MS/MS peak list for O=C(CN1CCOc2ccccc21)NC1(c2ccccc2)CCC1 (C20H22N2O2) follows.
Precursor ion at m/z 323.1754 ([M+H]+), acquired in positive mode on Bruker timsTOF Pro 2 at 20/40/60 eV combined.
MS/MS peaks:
high, over 30%: 91.055 / 103.055 / 131.086 / 148.077 | mid, 5 to 30%: 77.039 / 116.063 / 120.045 / 129.071 / 193.098 | low, up to 5%: 115.055
CCS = 175.9
